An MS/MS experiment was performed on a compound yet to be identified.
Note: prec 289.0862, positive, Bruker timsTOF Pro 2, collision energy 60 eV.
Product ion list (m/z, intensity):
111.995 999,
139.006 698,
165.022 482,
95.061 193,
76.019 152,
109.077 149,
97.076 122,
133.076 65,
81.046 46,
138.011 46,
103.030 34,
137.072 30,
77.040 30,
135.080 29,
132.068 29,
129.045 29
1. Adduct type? [M+H]+
2. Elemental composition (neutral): C14H13ClN4O
3. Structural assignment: Cc1ncn(Cc2cc(=O)n3cc(Cl)ccc3n2)c1C
